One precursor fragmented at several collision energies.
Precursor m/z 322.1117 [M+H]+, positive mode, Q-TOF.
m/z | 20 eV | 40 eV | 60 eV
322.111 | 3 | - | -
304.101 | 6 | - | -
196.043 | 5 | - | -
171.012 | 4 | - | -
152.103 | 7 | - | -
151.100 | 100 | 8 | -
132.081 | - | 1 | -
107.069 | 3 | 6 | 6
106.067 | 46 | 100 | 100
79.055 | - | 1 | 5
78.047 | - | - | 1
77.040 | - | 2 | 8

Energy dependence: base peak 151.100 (C9H13NO+) at low CE -> 106.067 (C7H8N+) at high CE.
FRAGMENTS: 151.100 C9H13NO+, 106.067 C7H8N+
FORMULA: C16H19NO4S
SMILES: COc1ccccc1S(=O)(=O)N(CC(C)O)c1ccccc1
